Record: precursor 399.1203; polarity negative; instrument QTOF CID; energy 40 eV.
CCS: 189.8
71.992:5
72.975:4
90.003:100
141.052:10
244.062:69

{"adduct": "[M+HCOO]-", "formula": "C17H20F2N2O2S", "smiles": "Cc1noc(C)c1CSCC(=O)NCC(C)c1ccc(F)c(F)c1"}
